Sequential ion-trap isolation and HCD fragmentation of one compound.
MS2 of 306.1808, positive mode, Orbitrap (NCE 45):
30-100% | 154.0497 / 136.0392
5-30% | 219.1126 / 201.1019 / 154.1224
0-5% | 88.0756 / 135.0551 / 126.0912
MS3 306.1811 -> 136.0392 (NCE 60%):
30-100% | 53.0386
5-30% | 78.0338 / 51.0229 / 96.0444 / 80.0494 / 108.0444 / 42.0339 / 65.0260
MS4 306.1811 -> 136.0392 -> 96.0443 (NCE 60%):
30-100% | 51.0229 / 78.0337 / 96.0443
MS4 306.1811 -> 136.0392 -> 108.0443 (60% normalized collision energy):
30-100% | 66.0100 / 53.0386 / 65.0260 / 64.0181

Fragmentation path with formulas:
C16H24N3O3+ -(C9H18N2O)-> C7H6NO2+ -(C2O)-> C5H6NO+
C16H24N3O3+ -(C9H18N2O)-> C7H6NO2+ -(CO)-> C6H6NO+
1. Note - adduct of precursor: [M+H]+
2. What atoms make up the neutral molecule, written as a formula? C16H23N3O3
3. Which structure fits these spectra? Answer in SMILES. Cn1cccc(C(=O)NCC2(N3CCOCC3)CCC2)c1=O
